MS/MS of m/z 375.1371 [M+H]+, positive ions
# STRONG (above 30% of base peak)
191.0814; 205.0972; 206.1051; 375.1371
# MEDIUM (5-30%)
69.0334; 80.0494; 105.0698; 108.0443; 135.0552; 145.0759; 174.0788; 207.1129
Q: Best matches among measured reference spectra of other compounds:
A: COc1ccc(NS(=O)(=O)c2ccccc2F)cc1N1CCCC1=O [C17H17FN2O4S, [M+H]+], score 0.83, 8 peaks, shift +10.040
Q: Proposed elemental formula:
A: C19H22N2O4S
Q: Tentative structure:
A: COc1ccc(NS(=O)(=O)CCc2ccccc2)cc1N1CCCC1=O
Q: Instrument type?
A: Orbitrap ID-X, MSn scans merged into one pseudo-MS2
Q: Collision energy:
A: stepped or merged NCE 20/30/40/60
